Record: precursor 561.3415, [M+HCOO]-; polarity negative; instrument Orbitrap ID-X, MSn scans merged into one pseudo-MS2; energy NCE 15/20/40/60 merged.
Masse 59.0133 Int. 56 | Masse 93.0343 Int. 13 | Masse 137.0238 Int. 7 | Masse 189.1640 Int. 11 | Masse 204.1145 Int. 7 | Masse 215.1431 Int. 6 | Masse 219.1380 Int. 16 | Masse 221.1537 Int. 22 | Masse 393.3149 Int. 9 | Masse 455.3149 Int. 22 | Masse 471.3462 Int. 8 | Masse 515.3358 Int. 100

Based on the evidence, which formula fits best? C31H48O6
Metabolite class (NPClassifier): Terpenoids; Triterpenoids; Fusidane triterpenoids
Structure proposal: C1CC2C(C)C(O)CCC2(C)C2C(O)CC3C(=C(CCC=C(C)C)C(=O)O)C(OC(C)=O)CC3(C)C12C
Which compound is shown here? fusidic acid
